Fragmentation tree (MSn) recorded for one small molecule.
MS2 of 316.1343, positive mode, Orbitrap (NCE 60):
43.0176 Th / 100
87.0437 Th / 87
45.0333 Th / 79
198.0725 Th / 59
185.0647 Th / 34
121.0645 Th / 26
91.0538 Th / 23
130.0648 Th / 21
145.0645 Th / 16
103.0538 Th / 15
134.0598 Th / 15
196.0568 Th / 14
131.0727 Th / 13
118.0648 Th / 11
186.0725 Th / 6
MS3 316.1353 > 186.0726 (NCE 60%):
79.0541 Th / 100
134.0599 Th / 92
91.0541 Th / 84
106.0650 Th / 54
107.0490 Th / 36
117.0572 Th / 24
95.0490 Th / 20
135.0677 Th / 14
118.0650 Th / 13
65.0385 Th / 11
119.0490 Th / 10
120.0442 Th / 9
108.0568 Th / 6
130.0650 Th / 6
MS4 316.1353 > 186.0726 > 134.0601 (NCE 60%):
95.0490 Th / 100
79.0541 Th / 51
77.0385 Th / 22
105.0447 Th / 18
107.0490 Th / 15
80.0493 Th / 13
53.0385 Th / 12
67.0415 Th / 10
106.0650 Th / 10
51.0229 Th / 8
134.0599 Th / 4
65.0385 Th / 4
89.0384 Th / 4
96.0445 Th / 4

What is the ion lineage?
C15H20F2NO4+ -(C6H10O3)-> C9H10F2NO+ -(CH2F2)-> C8H8NO+
Precursor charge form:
[M+H]+
Molecular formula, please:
C15H19F2NO4
SMILES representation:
C1C(c2ccc(OC(F)F)cc2)OCCN1CCCC(=O)O
